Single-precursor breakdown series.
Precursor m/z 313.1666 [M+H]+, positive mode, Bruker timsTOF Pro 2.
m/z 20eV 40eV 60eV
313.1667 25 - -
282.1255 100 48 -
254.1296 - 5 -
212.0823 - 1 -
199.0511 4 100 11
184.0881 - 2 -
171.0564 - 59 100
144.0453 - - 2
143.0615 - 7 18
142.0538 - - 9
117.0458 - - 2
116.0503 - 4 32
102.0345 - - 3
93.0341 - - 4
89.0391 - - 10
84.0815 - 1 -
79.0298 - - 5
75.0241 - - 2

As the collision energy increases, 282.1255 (C16H16N3O2+) gives way to 171.0564 (C10H7N2O+) as the dominant ion.
Q: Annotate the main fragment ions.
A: 282.1255 C16H16N3O2+, 199.0511 C11H7N2O2+, 171.0564 C10H7N2O+, 143.0615 C9H7N2+, 116.0503 C8H6N+
Q: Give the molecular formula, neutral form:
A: C17H20N4O2
Q: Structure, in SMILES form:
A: CNCC1CCCN1C(=O)c1cccc(Oc2cnccn2)c1
